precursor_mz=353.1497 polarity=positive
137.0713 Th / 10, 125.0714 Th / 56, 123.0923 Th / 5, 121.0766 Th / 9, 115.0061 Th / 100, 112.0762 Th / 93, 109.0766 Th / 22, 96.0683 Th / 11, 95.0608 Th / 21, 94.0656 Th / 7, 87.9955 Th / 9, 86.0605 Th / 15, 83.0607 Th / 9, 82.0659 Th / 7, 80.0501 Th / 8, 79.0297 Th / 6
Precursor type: [M+H]+
Which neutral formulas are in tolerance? C15H21ClN6O2 (+2.8 ppm), C14H21N6O3P (+3.3 ppm), C16H24N4OS2 (+9.3 ppm); 76 CHNOPSFCl formulas within 10 ppm
Determine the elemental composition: C15H21ClN6O2
Which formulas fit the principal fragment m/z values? 125.0714 C6H9N2O+; 115.0061 C4H4ClN2+; 112.0762 C6H10NO+; 109.0766 C6H9N2+; 95.0608 C5H7N2+
Predicted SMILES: CN1CCOC(CNC(=O)Cn2cc(Cl)cn2)C1c1ccnn1C
Instrument: Bruker timsTOF Pro 2
Which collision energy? 60 eV
Collision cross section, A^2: 178.7
